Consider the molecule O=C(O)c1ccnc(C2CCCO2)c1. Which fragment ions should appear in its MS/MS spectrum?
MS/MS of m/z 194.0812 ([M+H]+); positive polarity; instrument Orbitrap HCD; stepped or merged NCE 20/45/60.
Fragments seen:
194.081 100 C10H12NO3+
131.073 35 C9H9N+
176.071 33 C10H10NO2+
130.065 33 C9H8N+
161.047 27 C9H7NO2+
174.055 16
117.057 12 C8H7N+
144.045 10 C9H6NO+
164.071 9 C9H10NO2+
137.047 9 C7H7NO2+
162.055 6 C9H8NO2+
150.055 4 C8H8NO2+
132.081 3 C9H10N+
133.052 3 C8H7NO+
116.050 2 C8H6N+
57.034 2 C3H5O+
